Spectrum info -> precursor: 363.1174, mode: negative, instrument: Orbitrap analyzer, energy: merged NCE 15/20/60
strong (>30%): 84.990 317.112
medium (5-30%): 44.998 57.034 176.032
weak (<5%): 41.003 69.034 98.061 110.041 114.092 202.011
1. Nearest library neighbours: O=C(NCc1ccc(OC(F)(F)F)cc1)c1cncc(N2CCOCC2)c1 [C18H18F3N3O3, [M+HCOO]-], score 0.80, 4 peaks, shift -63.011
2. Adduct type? [M+HCOO]-
3. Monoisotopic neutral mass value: 318.1191
4. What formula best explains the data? C14H17F3N2O3
5. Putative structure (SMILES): CC1(O)CCN(C(=O)Nc2ccc(OC(F)(F)F)cc2)CC1
